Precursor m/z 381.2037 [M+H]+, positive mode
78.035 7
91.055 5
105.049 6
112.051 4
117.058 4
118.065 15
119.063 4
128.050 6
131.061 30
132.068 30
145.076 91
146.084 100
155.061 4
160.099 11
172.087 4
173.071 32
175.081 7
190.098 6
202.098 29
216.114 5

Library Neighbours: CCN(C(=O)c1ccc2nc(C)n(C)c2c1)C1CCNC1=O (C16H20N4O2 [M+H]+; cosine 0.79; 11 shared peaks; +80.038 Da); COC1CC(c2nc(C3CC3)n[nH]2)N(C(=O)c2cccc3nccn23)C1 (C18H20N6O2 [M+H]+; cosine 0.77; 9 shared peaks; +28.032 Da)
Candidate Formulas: C17H33FN2O2S2 (-0.9 ppm), C20H24N6O2 (+0.9 ppm), C24H28O4 (-6.1 ppm); 64 CHNOPSFCl formulas within 10 ppm
Formula: C20H24N6O2
Fragments: 173.071 C10H9N2O+; 146.084 C9H10N2+; 145.076 C9H9N2+; 132.068 C8H8N2+; 131.061 C8H7N2+
Rdbe: 12
Smiles: c1ccc(C(=O)N2CCC(C3CC3)C2c2n[nH]c(=O)n2C)n2cc(CC)nc12
Instrument: Bruker timsTOF Pro 2
Collision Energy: 60 eV
Ccs: 189.4
